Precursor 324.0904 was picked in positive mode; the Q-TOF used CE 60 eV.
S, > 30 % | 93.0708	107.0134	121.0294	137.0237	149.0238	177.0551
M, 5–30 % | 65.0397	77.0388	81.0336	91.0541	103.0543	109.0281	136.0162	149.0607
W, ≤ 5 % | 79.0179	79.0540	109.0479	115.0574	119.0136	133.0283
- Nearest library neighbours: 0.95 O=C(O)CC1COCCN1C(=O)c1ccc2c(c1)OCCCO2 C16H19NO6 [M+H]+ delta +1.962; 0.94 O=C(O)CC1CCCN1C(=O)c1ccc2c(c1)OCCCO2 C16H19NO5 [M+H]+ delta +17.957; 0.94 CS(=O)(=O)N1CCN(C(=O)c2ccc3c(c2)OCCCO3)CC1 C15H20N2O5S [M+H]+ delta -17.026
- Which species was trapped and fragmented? [M+H]+
- How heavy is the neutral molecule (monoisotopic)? 323.0827
- Candidate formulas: C15H17NO5S (+1.2 ppm), C17H19Cl2NO (-3.9 ppm), C11H16F2N3O4P (-4.7 ppm), C9H20Cl2FN3O4 (+5.1 ppm), C12H21NO5S2 (-9.3 ppm); 65 CHNOPSFCl formulas within 10 ppm
- Anyone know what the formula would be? C15H17NO5S
- Fragment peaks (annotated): 177.0551 C10H9O3+; 149.0238 C8H5O3+; 137.0237 C7H5O3+; 121.0294 C7H5O2+; 93.0708 C7H9+
- Any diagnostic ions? 77.0388 = phenyl
- Canonical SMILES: O=C(NC1(C(=O)O)CCSC1)c1ccc2c(c1)OCCCO2
- What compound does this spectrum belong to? 3-(3,4-dihydro-2H-1,5-benzodioxepine-7-amido)thiolane-3-carboxylic acid
